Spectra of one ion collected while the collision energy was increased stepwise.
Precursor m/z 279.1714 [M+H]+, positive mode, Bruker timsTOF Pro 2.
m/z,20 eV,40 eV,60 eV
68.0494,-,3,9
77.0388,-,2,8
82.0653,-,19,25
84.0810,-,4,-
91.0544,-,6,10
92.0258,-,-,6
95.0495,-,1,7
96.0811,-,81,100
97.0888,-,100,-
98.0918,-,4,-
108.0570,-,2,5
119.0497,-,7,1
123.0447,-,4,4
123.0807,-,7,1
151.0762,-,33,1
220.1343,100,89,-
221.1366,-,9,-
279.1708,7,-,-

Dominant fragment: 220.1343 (C13H18NO2+) at low energy, 96.0811 (C6H10N+) at high energy.
Main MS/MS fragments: 220.1343 C13H18NO2+, 151.0762 C9H11O2+, 97.0888 C6H11N+, 96.0811 C6H10N+, 91.0544 C7H7+, 82.0653 C5H8N+. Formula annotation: C15H22N2O3. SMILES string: COc1ccc(OCCN2CCCC2CC(N)=O)cc1.
